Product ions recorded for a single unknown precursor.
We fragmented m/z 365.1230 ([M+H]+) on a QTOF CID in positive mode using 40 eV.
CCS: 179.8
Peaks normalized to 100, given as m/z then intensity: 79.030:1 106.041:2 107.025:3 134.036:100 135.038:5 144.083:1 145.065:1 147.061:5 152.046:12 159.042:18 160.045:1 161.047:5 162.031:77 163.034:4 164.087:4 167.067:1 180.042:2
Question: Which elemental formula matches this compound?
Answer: C17H15F3N4O2
Question: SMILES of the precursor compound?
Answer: CC(Cc1ccccc1C(F)(F)F)NC(=O)c1ccc2[nH]c(=O)[nH]c2n1
